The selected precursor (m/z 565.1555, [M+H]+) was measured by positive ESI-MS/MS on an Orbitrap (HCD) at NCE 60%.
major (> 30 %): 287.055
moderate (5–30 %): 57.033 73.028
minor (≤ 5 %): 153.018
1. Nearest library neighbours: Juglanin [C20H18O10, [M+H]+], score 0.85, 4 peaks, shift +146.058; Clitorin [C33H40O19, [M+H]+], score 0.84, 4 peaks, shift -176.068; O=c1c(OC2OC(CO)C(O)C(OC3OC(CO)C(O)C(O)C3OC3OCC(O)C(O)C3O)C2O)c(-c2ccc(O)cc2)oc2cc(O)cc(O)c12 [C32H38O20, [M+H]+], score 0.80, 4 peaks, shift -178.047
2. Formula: C26H28O14
3. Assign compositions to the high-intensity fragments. 287.055 C15H11O6+, 73.028 C3H5O2+, 57.033 C3H5O+
4. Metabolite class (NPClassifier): Shikimates and Phenylpropanoids; Flavonoids
5. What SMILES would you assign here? CC1OC(Oc2cc(O)c3c(=O)c(OC4OCC(O)C(O)C4O)c(-c4ccc(O)cc4)oc3c2)C(O)C(O)C1O
6. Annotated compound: Kaenpferol 3-xyloside 7-rhamnoside
